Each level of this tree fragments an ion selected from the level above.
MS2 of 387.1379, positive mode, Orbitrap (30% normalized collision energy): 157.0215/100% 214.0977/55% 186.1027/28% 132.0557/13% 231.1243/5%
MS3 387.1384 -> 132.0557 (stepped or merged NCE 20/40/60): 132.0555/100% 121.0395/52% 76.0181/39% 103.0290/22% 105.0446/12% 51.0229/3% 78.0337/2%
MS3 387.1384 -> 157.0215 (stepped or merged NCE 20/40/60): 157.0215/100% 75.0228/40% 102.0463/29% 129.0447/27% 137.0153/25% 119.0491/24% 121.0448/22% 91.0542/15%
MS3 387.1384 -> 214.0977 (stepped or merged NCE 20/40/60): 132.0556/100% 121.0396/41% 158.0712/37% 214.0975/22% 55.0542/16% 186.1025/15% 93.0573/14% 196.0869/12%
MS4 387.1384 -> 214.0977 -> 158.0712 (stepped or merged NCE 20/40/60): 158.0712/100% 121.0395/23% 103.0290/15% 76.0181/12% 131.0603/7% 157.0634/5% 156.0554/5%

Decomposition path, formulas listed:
C20H21ClFN4O+ -(C13H15ClFNO)-> C7H6N3+
C20H21ClFN4O+ -(C12H14N4O)-> C8H7ClF+
C20H21ClFN4O+ -(C8H9ClFN)-> C12H12N3O+ -(C3H4O)-> C9H8N3+
So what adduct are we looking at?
[M+H]+
Which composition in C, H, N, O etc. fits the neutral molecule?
C20H20ClFN4O
Structure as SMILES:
CC(NC(=O)C1CCN(c2ccc(C#N)cn2)CC1)c1ccc(Cl)c(F)c1
